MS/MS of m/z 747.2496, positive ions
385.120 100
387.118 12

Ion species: [2M+Na]+
What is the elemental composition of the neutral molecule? C18H22N2O4S
What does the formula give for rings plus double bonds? 9
Which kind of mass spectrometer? Bruker timsTOF Pro 2
CE: 40 eV
Collision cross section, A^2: 269.2
